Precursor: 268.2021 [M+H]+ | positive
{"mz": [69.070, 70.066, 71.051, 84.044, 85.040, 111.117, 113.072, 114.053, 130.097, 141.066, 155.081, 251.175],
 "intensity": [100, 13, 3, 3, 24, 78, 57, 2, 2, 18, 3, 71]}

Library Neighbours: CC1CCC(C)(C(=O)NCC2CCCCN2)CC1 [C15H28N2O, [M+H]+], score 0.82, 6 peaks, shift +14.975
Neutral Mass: 267.1947
Formula: C14H25N3O2
Neutral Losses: H3N (ammonia) to 251.175
Diagnostic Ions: 70.066 = pyrrolinium (proline/pyrrolidine immonium)
Rdbe: 4
Groups: amide, urea, pyrrolidine
Smiles: CC1(C(=O)NC2CCN(C(N)=O)C2)CCCCCC1
Name: 3-(1-methylcycloheptaneamido)pyrrolidine-1-carboxamide
Instrument: Bruker timsTOF Pro 2
Collision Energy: 40 eV
Ccs: 165.0
